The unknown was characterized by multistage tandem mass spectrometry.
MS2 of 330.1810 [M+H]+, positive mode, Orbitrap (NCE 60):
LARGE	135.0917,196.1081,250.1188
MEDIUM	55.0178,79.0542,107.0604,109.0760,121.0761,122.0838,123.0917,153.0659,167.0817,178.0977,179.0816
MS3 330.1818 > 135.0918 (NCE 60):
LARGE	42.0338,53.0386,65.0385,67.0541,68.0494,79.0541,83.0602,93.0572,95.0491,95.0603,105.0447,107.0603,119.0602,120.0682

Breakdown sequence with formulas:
C18H24N3O3+ -(C10H13NO3)-> C8H11N2+
formula: C18H23N3O3
smiles: C1(C(=O)O)CN(C(=O)C2CC3C=CC2CC3)CC1c1cncn1C
